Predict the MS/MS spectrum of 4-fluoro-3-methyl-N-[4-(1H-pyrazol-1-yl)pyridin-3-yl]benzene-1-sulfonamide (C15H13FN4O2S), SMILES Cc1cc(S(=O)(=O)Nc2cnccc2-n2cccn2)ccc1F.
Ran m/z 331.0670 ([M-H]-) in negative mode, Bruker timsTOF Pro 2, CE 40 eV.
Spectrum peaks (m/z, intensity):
tall, over 30%	157.052, 173.008, 109.046, 331.067, 132.057
medium, 5 to 30%	159.068, 125.041, 240.094, 199.067, 131.049
short, up to 5%	263.030
Collision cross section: 170.3
